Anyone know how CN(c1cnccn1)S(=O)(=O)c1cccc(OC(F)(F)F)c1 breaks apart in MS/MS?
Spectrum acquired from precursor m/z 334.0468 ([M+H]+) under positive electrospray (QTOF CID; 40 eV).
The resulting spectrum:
334.048,3(C12H11F3N3O3S+) 109.064,100 108.056,13 82.052,2 80.037,71(C4H4N2+)
CCS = 167.8
